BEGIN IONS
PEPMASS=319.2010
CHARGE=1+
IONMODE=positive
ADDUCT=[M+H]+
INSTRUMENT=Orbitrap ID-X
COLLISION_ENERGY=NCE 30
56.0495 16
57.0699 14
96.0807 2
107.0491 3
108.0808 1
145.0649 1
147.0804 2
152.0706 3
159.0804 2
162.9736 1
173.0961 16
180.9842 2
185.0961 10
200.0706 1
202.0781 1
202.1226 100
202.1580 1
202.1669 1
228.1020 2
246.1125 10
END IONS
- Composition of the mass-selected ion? C18H27N2O3+
- Fragmentation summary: 202.1226 C13H16NO+; 173.0961 C12H13O+; 56.0495 C3H6N+
- Assignment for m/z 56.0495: C3H6N+
- Mass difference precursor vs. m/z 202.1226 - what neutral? C5H11NO2
- Write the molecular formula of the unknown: C18H26N2O3
- Compound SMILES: CC(C)(C)OC(=O)N1CCC2(CC1)CC(N)c1ccccc1O2
